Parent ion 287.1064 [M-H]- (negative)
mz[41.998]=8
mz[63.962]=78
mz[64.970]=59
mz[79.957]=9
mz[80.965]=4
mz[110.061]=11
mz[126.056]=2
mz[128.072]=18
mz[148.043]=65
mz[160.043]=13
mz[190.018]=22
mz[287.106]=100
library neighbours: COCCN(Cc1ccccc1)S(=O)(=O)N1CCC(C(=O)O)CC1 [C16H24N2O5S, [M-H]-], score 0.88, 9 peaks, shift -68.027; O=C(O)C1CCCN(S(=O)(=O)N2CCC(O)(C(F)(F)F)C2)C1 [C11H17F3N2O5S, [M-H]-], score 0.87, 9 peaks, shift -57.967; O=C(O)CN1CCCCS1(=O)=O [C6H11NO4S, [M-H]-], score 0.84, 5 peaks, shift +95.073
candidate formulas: C15H16F4O (-0.2 ppm), C15H17ClN4 (-1.7 ppm), C12H20N2O4S (-2.4 ppm), C12H17F5O2 (-4.1 ppm), C11H23F2O2PS (+4.3 ppm); 19 CHNOPSFCl formulas within 5 ppm
formula: C12H20N2O4S
rdbe: 4
smiles: C=CCN(CC=C)S(=O)(=O)N1CCC(C(=O)O)CC1
instrument: Orbitrap ID-X, MSn scans merged into one pseudo-MS2
collision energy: merged NCE 20/30/40/60
